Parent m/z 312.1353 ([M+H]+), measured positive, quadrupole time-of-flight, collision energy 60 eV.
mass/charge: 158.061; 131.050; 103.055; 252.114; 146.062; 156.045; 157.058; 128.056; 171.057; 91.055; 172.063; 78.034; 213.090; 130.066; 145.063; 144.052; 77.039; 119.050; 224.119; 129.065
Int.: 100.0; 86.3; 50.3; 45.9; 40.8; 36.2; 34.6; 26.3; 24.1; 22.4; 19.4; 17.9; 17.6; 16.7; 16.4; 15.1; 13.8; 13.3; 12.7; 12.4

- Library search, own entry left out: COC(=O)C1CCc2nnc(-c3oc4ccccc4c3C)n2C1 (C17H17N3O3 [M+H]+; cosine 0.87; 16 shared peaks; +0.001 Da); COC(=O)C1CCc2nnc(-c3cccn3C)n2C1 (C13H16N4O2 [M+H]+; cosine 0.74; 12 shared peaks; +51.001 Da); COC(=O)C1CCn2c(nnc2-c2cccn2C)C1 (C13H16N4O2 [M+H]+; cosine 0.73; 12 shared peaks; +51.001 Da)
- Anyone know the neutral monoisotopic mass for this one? 311.1270
- Formulas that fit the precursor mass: C14H18FN3O4 (-0.4 ppm), C17H17N3O3 (+3.3 ppm), C13H23ClFNO4 (-6.2 ppm); 35 CHNOPSFCl formulas within 10 ppm
- Empirical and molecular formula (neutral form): C17H17N3O3
- Fingerprint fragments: 77.039 = phenyl
- Best-matching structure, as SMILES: COC(=O)C1CCn2c(nnc2-c2oc3ccccc3c2C)C1
